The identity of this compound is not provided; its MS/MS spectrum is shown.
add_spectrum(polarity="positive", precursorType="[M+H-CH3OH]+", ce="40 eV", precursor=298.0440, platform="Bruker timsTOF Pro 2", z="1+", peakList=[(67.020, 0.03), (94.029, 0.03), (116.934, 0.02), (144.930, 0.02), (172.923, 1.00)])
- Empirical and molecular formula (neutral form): C14H20BrNO3
- Substructure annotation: amide; methoxy; furan; aryl bromide
- Annotated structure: COCCC1(CNC(=O)c2coc(Br)c2)CCCC1
- Chemical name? 5-bromo-N-{[1-(2-methoxyethyl)cyclopentyl]methyl}furan-3-carboxamide
